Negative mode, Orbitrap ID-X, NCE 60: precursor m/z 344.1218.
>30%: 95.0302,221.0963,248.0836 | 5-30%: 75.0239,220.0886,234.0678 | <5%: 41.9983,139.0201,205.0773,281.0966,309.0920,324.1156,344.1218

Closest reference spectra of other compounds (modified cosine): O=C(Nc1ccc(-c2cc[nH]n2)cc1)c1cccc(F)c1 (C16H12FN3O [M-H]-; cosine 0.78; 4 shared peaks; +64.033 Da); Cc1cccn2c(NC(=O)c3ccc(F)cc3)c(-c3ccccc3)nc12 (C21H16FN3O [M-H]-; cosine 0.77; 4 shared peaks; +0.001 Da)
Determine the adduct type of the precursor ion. [M-H]-
Formulas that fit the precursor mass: C12H25ClFN3O3S (+0.5 ppm), C18H17F2N3O2 (+0.6 ppm), C11H24ClN3O7 (-3.5 ppm), C21H16FN3O (+3.9 ppm), C8H18F3N9OS (-4.7 ppm); 35 CHNOPSFCl formulas within 5 ppm
What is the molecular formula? C21H16FN3O
Which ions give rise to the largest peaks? 248.0836 C15H10N3O-, 234.0678 C14H8N3O-, 205.0773 C14H9N2-, 95.0302 C6H4F-, 75.0239 C6H3-
Determine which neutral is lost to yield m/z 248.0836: C6H5F
Structural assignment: Cc1cc(-c2nc3ccccc3[nH]2)ccc1NC(=O)c1ccccc1F
